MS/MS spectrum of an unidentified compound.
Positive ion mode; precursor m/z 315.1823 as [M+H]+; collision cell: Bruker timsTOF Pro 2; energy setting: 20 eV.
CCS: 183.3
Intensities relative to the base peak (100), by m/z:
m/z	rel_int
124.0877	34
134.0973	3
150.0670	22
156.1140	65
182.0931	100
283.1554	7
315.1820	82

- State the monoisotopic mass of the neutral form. 314.1743
- Which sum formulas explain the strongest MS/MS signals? 283.1554 C16H19N4O+; 182.0931 C8H12N3O2+; 156.1140 C7H14N3O+; 150.0670 C7H8N3O+; 134.0973 C9H12N+; 124.0877 C6H10N3+
- Propose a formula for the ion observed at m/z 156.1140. C7H14N3O+
- Provide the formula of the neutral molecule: C17H22N4O2
- Structure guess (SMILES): C1c2ccccc2CC1NC(=O)Nc1cc(CCOC)nn1C
